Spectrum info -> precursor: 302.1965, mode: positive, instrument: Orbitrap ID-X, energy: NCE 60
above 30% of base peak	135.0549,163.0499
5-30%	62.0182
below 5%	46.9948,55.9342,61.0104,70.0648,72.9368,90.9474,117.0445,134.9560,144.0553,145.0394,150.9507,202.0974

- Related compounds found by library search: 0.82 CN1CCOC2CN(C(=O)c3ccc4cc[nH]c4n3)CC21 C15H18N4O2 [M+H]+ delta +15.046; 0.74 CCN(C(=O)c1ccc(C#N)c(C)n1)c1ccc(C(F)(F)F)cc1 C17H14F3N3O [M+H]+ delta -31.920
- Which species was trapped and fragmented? [M+H]+
- what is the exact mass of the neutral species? 301.1903
- Neutral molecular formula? C16H23N5O
- Which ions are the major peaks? 144.0553 C8H6N3+, 117.0445 C7H5N2+
- Top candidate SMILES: [nH]1ccc2ccc(C(=O)NCC(C)N3CCN(C)CC3)nc12
